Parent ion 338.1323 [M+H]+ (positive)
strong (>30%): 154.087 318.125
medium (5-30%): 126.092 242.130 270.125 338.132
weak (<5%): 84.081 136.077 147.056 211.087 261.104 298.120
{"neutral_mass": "337.1238", "formula": "C16H17F2N3O3", "groups": "lactam, benzene ring", "smiles": "CN1CCCCC(c2nc(-c3ccccc3OC(F)F)no2)C1=O", "name": "3-{3-[2-(difluoromethoxy)phenyl]-1,2,4-oxadiazol-5-yl}-1-methylazepan-2-one", "instrument": "Bruker timsTOF Pro 2", "collision_energy": "20 eV", "ccs": "172.0"}
